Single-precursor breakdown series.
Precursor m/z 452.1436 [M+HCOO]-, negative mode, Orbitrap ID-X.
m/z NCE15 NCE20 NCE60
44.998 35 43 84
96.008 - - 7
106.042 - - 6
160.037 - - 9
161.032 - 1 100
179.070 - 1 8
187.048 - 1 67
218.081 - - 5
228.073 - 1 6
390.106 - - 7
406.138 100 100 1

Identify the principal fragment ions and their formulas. 406.138 C20H19F3N3O3-
Top-ranked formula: C20H20F3N3O3
Report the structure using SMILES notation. COc1ccc(CCC(=O)N2CCN(c3ccnc(C(F)(F)F)c3)C(=O)C2)cc1
